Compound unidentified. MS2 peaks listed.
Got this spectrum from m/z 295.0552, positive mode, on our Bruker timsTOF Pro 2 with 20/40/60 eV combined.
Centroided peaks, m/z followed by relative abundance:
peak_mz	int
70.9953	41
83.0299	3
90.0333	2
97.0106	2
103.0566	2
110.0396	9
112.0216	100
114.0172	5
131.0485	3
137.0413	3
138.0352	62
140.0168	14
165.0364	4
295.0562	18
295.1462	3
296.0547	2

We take [M+H]+, so the intact neutral weighs 295.0552 - 1.0073 = 294.0479 Da.
Accurate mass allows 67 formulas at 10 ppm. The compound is C13H11FN2O3S (+1.6 ppm, 9 rings plus double bonds).
My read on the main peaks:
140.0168 C6H6NOS+, loss of C7H6FNO2
138.0352 C7H5FNO+, loss of C6H7NO2S
112.0216 C5H6NS+, loss of C8H6FNO3
110.0396 C6H5FN+, loss of C7H7NO3S
Assigned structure Cc1nc(CC(=O)Nc2ccc(C(=O)O)c(F)c2)cs1; molecular formula C13H11FN2O3S.
